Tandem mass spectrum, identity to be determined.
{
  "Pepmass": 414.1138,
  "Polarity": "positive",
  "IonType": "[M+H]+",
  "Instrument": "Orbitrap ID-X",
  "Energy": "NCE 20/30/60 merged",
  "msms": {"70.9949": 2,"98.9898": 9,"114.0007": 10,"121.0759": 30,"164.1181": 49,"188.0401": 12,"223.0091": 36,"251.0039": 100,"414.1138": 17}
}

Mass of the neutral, [M+H]+ basis: 414.1138 - 1.0073 = 413.1065 Da
Accurate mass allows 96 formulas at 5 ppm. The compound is C20H20ClN5OS (-2.9 ppm, 13 rings plus double bonds).
Going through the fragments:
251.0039 C11H8ClN2OS+, loss of C9H13N3
223.0091 C10H8ClN2S+, loss of C10H13N3O
188.0401 C10H8N2S+, loss of C10H13ClN3O
164.1181 C9H14N3+, loss of C11H7ClN2OS
121.0759 C7H9N2+, loss of C13H12ClN3OS
Product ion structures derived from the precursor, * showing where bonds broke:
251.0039 *C(=O)Cc1csc(Nc2cccc(Cl)c2)n1
223.0091 *Cc1csc(Nc2cccc(Cl)c2)n1
188.0401 *Cc1csc(Nc2cccc(*)c2)n1
164.1181 *N1CCN(c2ccccn2)CC1
Formula C20H20ClN5OS - structure s1cc(CC(=O)N2CCN(c3ccccn3)CC2)nc1Nc1cccc(Cl)c1.
